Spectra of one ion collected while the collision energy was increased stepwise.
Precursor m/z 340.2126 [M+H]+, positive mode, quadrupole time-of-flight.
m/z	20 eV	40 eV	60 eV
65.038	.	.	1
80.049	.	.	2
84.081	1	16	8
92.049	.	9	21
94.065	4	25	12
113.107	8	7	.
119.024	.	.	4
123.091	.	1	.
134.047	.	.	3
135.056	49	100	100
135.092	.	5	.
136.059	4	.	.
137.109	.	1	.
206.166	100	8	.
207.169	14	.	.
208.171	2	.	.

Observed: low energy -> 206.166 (C12H20N3+) base peak; high energy -> 135.056 (C7H7N2O+) base peak.
{"formula": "C19H25N5O", "smiles": "Cc1cc(NC(=O)N2CCC(CN(C)Cc3cccnc3)C2)ccn1"}
